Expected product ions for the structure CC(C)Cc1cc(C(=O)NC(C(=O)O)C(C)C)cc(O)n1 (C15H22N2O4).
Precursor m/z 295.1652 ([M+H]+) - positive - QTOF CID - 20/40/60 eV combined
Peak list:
strong (>30%): 295.1663 [C15H23N2O4+] 249.1604 [C14H21N2O2+]
medium (5-30%): 151.0997 [C9H13NO+] 108.0450 [C6H6NO+] 178.0868 [C10H12NO2+] 221.1656 [C13H21N2O+]
Ion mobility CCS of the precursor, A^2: 179.7
